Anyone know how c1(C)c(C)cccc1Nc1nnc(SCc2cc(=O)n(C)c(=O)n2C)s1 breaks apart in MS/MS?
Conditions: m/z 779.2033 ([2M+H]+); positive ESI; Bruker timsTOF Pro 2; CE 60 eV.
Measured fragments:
# INTENSE, above 30% of base peak
164.054,206.075 [C10H12N3S+]
# MODERATE, 5-30%
132.082,185.038 [C7H9N2O2S+],218.075,237.041
